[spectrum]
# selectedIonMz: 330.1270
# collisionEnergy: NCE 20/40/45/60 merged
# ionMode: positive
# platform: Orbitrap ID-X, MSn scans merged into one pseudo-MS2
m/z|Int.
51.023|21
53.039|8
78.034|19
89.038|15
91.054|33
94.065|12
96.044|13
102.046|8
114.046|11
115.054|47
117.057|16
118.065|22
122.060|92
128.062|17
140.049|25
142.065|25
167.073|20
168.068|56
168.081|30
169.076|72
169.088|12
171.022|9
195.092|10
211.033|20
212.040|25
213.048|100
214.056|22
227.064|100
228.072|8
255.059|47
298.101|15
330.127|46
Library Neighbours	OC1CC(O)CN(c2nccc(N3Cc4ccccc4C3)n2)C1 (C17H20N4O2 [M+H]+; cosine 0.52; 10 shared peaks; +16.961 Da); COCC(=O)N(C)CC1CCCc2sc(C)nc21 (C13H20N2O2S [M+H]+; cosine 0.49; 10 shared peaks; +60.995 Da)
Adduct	[M+H]+
Neutral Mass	329.1198
Formula	C17H19N3O2S
Groups	amide, methoxy, benzene ring, imidazole, thiazole
Smiles	COCCNC(=O)CCc1csc2nc(-c3ccccc3)cn12
